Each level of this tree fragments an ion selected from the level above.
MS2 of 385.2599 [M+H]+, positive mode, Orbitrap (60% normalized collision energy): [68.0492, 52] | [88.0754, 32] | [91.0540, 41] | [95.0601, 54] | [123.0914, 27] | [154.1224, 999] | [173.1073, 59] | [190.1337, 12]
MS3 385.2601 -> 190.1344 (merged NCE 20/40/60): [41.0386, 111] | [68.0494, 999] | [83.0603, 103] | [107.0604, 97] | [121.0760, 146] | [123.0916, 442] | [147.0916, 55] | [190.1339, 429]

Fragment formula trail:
C22H33N4O2+ -(C11H17NO2)-> C11H16N3+
- Predicted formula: C22H32N4O2
- Canonical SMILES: Cn1nccc1C1=CC2CCC(C1)N2C(=O)CC1(N2CCOCC2)CCCC1
